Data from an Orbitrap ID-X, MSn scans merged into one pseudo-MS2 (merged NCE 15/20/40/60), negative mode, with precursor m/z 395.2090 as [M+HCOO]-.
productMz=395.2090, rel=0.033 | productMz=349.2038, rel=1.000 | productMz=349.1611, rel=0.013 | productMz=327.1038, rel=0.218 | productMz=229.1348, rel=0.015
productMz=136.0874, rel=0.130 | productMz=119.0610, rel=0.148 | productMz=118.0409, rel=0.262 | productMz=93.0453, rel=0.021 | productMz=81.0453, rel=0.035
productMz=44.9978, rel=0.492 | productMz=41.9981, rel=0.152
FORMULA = C21H26N4O
RDBE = 11
SMILES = O=C(NC1CCc2nc[nH]c2C1)NC1C2CCC1Cc1ccccc1C2
